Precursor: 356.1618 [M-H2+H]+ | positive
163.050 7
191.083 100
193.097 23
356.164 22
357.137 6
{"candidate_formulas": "C11H25ClFN7O3 (+2.9 ppm), C10H25FN7O4P (+3.4 ppm), C19H23N3O4 (+3.7 ppm), C16H27N3O4S (-5.8 ppm), C16H25ClFN5O (-8.4 ppm); 53 CHNOPSFCl formulas within 10 ppm", "formula": "C19H23N3O4", "fragments": "193.097 C10H13N2O2+; 191.083 C10H11N2O2+; 163.050 C8H7N2O2+", "rdbe": "10", "smiles": "C(=O)(C1CCCOC1c1nccn1C)N(C)Cc1ccc2c(c1)OCO2", "instrument": "Bruker timsTOF Pro 2", "collision_energy": "20 eV", "ccs": "175.1"}
